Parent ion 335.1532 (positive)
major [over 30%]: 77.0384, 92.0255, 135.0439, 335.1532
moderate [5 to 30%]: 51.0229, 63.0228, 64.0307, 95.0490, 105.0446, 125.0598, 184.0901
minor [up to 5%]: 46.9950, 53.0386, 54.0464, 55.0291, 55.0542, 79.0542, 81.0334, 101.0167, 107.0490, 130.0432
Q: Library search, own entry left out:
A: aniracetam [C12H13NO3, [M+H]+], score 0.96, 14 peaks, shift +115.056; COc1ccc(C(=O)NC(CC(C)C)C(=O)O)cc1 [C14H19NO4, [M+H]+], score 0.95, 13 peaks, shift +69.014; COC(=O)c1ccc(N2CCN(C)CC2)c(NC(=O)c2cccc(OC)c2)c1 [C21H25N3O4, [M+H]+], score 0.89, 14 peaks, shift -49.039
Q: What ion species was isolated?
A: [M+H]+
Q: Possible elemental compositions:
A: C14H24FN2O4P (+0.5 ppm), C16H22N4O2S (-1.3 ppm), C12H25ClF2N2O4 (-3.5 ppm); 26 CHNOPSFCl formulas within 5 ppm
Q: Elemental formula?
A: C16H22N4O2S
Q: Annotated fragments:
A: 135.0439 C8H7O2+, 95.0490 C6H7O+, 92.0255 C6H4O+, 77.0384 C6H5+, 64.0307 C5H4+
Q: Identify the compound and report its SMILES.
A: CCCCn1c(CNC(=O)c2ccc(OC)cc2)nnc1SC
Q: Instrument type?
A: Orbitrap ID-X, MSn scans merged into one pseudo-MS2
Q: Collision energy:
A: NCE 20/30/40/60 merged
